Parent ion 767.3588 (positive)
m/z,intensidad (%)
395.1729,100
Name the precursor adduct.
[2M+Na]+
Write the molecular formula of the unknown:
C24H24N2O2
What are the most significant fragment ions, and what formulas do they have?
395.1729 C24H24N2NaO2+
Which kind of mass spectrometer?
Bruker timsTOF Pro 2
Collision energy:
20/40/60 eV combined
Collision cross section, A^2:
281.1
